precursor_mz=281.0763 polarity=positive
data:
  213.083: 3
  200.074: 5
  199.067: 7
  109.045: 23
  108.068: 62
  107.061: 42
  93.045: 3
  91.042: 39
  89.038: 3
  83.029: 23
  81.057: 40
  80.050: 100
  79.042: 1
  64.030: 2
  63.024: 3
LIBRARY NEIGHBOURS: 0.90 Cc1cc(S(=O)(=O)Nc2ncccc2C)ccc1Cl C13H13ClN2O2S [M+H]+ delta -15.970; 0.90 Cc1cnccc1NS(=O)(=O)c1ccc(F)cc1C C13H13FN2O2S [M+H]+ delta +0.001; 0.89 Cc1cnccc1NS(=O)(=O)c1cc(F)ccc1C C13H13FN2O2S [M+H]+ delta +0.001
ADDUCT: [M+H]+
FORMULA: C13H13FN2O2S
SMILES: Cc1cc(S(=O)(=O)Nc2ncccc2C)ccc1F
NAME: 4-fluoro-3-methyl-N-(3-methylpyridin-2-yl)benzene-1-sulfonamide
INSTRUMENT: Bruker timsTOF Pro 2
COLLISION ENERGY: 60 eV
CCS: 160.4
